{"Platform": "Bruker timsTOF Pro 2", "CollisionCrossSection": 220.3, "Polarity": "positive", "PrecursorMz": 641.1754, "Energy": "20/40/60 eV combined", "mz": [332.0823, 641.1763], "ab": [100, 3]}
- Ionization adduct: [2M+Na]+
- Neutral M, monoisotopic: 309.0925
- Neutral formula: C14H13F2N3O3
